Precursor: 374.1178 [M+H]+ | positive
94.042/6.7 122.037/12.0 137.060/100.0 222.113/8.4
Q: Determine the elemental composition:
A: C18H19N3O4S
Q: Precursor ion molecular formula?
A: C18H20N3O4S+
Q: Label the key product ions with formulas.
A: 222.113 C12H16NO3+, 137.060 C8H9O2+, 122.037 C5H4N3O+
Q: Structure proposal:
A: Oc1cc(CN2CCOCC2c2nc(-c3cccs3)no2)ccc1OC
Q: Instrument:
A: Bruker timsTOF Pro 2
Q: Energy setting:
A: stepped 20/40/60 eV
Q: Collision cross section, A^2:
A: 188.7
